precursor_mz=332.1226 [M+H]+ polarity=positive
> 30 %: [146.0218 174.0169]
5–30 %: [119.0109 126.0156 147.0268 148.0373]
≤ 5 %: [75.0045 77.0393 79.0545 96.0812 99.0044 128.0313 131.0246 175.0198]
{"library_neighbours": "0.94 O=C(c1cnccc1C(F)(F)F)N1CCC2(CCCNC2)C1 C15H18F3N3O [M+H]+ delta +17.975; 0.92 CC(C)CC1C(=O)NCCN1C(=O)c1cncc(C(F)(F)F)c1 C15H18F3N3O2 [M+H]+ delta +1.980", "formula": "C14H16F3N3O3", "smiles": "NC(=O)CC1(O)CCCN(C(=O)c2ccncc2C(F)(F)F)C1", "instrument": "Bruker timsTOF Pro 2", "collision_energy": "60 eV", "ccs": "166.3"}
